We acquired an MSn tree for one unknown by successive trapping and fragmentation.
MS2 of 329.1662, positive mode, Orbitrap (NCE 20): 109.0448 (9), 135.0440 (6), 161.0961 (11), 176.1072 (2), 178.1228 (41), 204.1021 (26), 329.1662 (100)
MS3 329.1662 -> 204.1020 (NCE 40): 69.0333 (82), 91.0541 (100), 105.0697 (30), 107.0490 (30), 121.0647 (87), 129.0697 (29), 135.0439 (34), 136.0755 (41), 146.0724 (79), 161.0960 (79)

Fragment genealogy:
C19H22FN2O2+ -(C7H8FN)-> C12H14NO2+
Question: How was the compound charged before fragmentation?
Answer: [M+H]+
Question: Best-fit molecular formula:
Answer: C19H21FN2O2
Question: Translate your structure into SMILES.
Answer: COc1ccc(C2CCN(C(=O)NCc3ccc(F)cc3)C2)cc1
